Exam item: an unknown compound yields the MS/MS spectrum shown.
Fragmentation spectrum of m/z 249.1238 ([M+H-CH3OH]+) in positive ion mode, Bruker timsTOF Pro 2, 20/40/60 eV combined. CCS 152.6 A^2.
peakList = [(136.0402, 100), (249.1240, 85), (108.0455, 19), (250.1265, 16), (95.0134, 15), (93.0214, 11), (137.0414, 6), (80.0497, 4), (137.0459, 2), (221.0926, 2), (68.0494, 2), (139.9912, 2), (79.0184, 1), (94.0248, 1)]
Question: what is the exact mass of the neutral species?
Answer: 280.1423
Question: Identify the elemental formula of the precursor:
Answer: C13H17N2O3+
Question: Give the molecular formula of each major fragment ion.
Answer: 136.0402 C7H6NO2+, 108.0455 C6H6NO+, 95.0134 C5H3O2+, 93.0214 C5H3NO+, 80.0497 C5H6N+
Question: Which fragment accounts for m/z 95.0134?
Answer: C5H3O2+
Question: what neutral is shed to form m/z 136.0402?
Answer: C6H11NO
Question: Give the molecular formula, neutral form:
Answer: C14H20N2O4
Question: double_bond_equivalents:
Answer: 6
Question: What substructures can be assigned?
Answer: amide; methoxy; pyridine; morpholine
Question: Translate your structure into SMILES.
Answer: COCCC1COCCN1C(=O)c1ccc(OC)nc1
Question: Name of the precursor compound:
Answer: 3-(2-methoxyethyl)-4-(6-methoxypyridine-3-carbonyl)morpholine
